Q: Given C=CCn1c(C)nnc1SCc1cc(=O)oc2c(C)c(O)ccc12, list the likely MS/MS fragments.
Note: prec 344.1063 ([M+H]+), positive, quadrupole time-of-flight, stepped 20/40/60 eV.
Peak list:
99.0017 6
115.0549 5
116.0286 8
122.0720 9
124.0877 5
140.0285 39
145.0655 4
151.0216 4
154.0443 4
155.0520 6
156.0594 4
158.0730 5
161.0605 15
165.0376 5
193.0322 7
201.0913 8
221.0267 8
229.0866 17
270.0873 5
344.1073 100
CCS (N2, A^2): 175.3
